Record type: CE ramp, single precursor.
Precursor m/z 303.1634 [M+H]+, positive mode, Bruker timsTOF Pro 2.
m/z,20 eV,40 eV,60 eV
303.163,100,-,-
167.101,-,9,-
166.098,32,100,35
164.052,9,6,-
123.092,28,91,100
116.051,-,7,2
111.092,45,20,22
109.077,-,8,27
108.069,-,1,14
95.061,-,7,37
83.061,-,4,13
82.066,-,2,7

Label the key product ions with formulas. 166.098 C8H12N3O+, 111.092 C6H11N2+, 83.061 C4H7N2+. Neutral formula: C13H20F2N4O2. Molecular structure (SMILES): CCc1nn(C)cc1CNC(=O)N1CCC(OC(F)F)C1.
